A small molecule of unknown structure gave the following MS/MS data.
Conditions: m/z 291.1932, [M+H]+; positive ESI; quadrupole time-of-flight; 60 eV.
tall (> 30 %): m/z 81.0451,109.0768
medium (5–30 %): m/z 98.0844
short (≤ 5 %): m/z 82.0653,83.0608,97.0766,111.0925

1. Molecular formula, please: C14H22N6O
2. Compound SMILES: C1(c2nc(C)no2)CN(Cc2ccnn2CC)CCN1C
